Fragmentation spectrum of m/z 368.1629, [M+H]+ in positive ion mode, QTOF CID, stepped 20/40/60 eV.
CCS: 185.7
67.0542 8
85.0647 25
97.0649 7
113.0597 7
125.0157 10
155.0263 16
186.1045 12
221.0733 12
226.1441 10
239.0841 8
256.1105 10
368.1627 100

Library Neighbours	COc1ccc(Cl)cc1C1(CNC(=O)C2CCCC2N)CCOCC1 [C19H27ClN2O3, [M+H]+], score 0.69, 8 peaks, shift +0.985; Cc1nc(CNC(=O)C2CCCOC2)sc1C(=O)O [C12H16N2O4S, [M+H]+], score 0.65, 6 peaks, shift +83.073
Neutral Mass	367.1550
Candidate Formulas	C18H26FN3S2 (+1.1 ppm), C19H26ClNO4 (+1.6 ppm), C10H22FN9O3S (+1.6 ppm), C14H27Cl2N5O2 (+3.9 ppm); 70 CHNOPSFCl formulas within 10 ppm
Formula	C19H26ClNO4
Fragments	221.0733 C13H14ClO+; 155.0263 C8H8ClO+; 85.0647 C5H9O+
Smiles	COc1ccc(Cl)cc1C1(CNC(=O)C2CCOCC2)CCOCC1
